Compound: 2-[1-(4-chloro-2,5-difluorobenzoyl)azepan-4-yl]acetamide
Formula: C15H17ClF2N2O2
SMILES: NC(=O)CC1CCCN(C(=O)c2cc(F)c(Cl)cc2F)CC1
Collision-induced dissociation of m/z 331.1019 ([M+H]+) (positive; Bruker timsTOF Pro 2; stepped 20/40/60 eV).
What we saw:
m/z	INTENSITY
96.985	31
146.981	228
174.977	999
270.050	48
314.076	259
331.101	110
CCS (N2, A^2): 170.9
